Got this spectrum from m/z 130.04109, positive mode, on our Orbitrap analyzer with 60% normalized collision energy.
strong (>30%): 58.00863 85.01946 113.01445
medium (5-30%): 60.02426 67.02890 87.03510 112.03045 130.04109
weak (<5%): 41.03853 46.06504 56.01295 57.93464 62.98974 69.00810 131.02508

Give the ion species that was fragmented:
[M+H]+
What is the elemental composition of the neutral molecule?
C4H4FN3O
Any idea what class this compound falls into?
Organoheterocyclic compounds > Diazines > Pyrimidines and pyrimidine derivatives
Substance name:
5-Fluorocytosine
Report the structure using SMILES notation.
n1cc(F)c(N)[nH]c1=O
